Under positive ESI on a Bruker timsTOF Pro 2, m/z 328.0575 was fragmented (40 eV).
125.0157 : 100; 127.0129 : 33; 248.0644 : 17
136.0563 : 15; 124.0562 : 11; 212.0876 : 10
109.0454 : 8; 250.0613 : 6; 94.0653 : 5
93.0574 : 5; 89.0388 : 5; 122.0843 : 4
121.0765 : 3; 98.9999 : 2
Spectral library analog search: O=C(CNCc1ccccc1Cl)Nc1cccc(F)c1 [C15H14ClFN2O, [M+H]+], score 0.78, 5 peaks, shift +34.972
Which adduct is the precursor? [M+H]+
Proposed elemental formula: C15H15ClFNO2S
Neutral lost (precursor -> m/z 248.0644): CH4O2S
Structure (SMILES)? CS(=O)(=O)Cc1cc(F)ccc1NCc1ccccc1Cl
